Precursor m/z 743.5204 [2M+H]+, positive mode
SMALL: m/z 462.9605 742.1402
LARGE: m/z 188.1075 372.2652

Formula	C22H33N3O2
Fragments	372.2652 C22H34N3O2+, 188.1075 C12H14NO+
Smiles	O=C(c1ccc(N2CCCCC2)cc1)N1CCN(CC2CCOCC2)CC1
Instrument	Bruker timsTOF Pro 2
Collision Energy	40 eV
Ccs	289.0
